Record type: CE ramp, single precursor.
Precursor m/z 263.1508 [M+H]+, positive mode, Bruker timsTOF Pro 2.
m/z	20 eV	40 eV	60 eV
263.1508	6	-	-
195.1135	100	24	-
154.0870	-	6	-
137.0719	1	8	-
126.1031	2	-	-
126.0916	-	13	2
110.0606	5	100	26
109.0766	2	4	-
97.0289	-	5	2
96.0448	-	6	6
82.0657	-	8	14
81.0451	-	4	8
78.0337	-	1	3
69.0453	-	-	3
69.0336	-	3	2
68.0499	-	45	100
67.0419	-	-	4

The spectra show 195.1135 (C10H15N2O2+) as the strongest signal at low energy, with 68.0499 (C4H6N+) taking its place at high energy.
Formula	C13H18N4O2
Smiles	c1ccnn1CC(C)NC(=O)Cc1c(C)noc1C
